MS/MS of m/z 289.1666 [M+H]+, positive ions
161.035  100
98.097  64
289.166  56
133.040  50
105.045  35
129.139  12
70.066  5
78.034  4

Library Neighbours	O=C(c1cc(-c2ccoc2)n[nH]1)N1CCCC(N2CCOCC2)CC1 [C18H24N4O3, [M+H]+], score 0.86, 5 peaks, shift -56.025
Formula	C15H20N4O2
Precursor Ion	C15H21N4O2+
Fragments	161.035 C8H5N2O2+, 133.040 C7H5N2O+, 129.139 C7H17N2+, 105.045 C6H5N2+, 98.097 C6H12N+, 78.034 C5H4N+, 70.066 C4H8N+
Groups	amide, tertiary amine, benzene ring, piperidine, imidazole
Smiles	CN1CCC(N(C)C(=O)c2ccc3[nH]c(=O)[nH]c3c2)CC1
Instrument	Bruker timsTOF Pro 2
Collision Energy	20/40/60 eV combined
Ccs	172.9
